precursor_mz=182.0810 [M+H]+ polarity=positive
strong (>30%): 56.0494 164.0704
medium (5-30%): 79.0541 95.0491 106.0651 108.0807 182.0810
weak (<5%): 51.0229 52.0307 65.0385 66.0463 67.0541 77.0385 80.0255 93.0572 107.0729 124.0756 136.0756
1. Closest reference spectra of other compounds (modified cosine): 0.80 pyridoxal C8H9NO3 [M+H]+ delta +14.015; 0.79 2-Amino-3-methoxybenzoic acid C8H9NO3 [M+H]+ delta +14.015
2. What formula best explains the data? C9H11NO3
3. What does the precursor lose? H2O (water) to 164.0704
4. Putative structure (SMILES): Cc1cc(C)n(C)c(=O)c1C(=O)O
5. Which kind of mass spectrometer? Orbitrap ID-X, MSn scans merged into one pseudo-MS2
6. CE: merged NCE 20/30/40/60
